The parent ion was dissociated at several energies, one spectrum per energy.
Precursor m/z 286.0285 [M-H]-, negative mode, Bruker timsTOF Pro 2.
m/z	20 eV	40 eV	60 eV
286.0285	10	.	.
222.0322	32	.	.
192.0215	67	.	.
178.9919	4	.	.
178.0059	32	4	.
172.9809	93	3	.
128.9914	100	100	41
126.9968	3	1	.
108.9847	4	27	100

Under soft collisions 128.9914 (C6H3ClF-) leads; under hard collisions 108.9847 (C6H2Cl-) leads.
formula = C12H11ClFNO4
smiles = O=C(O)C1COCCN1C(=O)c1ccc(Cl)cc1F
